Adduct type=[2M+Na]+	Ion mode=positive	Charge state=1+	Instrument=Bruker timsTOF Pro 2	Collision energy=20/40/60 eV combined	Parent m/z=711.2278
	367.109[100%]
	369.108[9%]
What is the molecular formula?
C18H20N2O3S
Elemental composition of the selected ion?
C36H40N4NaO6S2+
